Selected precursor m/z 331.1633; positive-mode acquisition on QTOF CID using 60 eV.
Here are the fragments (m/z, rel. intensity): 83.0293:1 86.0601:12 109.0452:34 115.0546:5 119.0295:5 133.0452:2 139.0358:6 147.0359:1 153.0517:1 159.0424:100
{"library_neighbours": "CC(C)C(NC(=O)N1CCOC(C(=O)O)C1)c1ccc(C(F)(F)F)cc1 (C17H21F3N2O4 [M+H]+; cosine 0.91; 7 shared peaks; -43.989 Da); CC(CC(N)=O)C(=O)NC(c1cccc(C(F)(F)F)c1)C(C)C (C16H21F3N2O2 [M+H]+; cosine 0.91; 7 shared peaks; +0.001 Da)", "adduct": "[M+H]+", "neutral_mass": "330.1555", "formula": "C16H21F3N2O2", "precursor_ion": "C16H22F3N2O2+", "groups": "amide, secondary amine, benzene ring, morpholine, trifluoromethyl", "smiles": "CCCC(NC(=O)C1CNCCO1)c1cccc(C(F)(F)F)c1"}
